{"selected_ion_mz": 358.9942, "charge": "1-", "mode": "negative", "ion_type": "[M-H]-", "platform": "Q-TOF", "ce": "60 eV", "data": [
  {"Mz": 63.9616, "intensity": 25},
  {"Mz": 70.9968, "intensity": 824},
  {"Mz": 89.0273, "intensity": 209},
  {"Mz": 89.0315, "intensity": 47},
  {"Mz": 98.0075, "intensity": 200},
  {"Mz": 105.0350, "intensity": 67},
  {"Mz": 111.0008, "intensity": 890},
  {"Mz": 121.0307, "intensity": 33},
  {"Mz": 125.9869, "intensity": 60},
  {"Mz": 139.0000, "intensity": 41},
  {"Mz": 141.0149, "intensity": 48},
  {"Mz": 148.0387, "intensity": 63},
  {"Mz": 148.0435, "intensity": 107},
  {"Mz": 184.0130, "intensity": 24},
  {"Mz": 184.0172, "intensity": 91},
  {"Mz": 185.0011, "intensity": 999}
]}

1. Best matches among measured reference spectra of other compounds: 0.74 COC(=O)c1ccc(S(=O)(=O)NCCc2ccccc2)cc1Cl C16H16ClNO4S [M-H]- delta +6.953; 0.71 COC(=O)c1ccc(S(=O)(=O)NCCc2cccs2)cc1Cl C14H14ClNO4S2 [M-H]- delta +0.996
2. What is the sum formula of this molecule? C13H13ClN2O4S2
3. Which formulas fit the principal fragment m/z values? 121.0307 C7H5O2-, 111.0008 C6H4Cl-, 105.0350 C7H5O-, 98.0075 C4H4NS-
4. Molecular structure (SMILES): COC(=O)c1ccc(S(=O)(=O)NCCc2cscn2)cc1Cl
